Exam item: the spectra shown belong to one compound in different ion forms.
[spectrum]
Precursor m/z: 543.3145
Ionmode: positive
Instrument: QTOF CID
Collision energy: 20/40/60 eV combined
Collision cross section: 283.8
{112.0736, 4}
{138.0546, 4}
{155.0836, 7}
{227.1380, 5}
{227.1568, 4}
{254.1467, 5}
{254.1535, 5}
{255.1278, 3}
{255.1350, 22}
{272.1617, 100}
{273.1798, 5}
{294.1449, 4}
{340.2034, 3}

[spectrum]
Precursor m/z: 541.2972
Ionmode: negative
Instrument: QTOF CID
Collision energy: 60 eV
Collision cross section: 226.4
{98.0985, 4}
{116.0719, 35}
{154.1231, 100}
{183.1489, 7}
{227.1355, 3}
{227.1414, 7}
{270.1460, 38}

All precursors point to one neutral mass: 271.1536 from 543.3145 as [2M+H]+, 271.1522 from 541.2972 as [2M-H]-.
{"formula": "C12H21N3O4", "fragments": "from the [2M-H]- precursor, 270.1460 C12H20N3O4-, 227.1414 C11H19N2O3-, 183.1489 C10H19N2O-, 154.1231 C9H16NO-, 116.0719 C5H10NO2-", "smiles": "CC(C)N(CC(=O)O)C(=O)C1CCCN(C(N)=O)C1", "name": "2-[1-(1-carbamoylpiperidin-3-yl)-N-(propan-2-yl)formamido]acetic acid"}
